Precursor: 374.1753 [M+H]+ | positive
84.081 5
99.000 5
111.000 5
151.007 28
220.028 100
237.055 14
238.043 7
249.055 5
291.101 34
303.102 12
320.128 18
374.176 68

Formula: C19H24ClN5O
Smiles: Cc1nc(C(=O)N2CCC(NCC3CC3)CC2)nn1-c1ccc(Cl)cc1
Name: 1-[1-(4-chlorophenyl)-5-methyl-1H-1,2,4-triazole-3-carbonyl]-N-(cyclopropylmethyl)piperidin-4-amine
Instrument: Bruker timsTOF Pro 2
Collision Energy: 20/40/60 eV combined
Ccs: 194.6
